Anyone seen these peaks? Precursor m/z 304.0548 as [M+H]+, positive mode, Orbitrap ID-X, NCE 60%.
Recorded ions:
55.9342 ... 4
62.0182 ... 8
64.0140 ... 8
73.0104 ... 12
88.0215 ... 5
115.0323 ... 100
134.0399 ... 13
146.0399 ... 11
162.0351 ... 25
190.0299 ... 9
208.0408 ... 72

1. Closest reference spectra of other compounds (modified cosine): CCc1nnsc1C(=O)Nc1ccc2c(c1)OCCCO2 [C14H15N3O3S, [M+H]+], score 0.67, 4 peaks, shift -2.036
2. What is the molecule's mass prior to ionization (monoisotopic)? 303.0478
3. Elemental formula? C14H10FN3O2S
4. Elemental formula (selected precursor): C14H11FN3O2S+
5. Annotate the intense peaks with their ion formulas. 190.0299 C10H5FNO2+, 162.0351 C9H5FNO+, 146.0399 C9H5FN+, 134.0399 C8H5FN+, 115.0323 C4H7N2S+
6. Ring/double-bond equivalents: 11
7. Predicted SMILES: Cc1cnc(NC(=O)c2c[nH]c3c(F)cccc3c2=O)s1
